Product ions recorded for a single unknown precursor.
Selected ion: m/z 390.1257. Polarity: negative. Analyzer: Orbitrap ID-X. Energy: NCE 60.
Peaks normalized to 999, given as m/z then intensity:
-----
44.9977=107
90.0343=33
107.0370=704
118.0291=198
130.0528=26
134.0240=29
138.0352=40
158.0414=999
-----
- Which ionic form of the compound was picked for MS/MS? [M+HCOO]-
- From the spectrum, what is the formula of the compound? C18H17F2N3O2
- Enter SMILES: CCn1cc(NC(=O)Nc2ccc(OC(F)F)cc2)c2ccccc21
